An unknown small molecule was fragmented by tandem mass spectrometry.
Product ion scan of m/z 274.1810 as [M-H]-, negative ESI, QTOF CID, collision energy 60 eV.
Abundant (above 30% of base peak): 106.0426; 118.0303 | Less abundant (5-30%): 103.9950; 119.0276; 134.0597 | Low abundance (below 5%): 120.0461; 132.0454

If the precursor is [M-H]-, then M = 274.1810 + 1.0073 = 275.1883 Da.
Accurate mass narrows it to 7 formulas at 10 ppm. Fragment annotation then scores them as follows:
C17H25NO2 -0.9 ppm, 89%
C12H26ClN5 +2.2 ppm, 89%
C10H25N7S -3.4 ppm, 4%
C10H22FN7O +4.7 ppm, 67%
C13H21N7 +8.8 ppm, 6%
On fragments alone C17H25NO2 and C12H26ClN5 are a draw. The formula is C17H25NO2 (-0.9 ppm, RDBE 6).
My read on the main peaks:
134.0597 C8H8NO-, loss of C9H16O
132.0454 C8H6NO-, loss of C9H18O
120.0461 C7H6NO-, loss of C10H18O
118.0303 C7H4NO-, loss of C10H20O
106.0426 C7H6O-, loss of C10H18NO
Everything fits Oc1cccc(CN(CC2CC2)CC(O)C2CCC2)c1, a C17H25NO2 molecule.
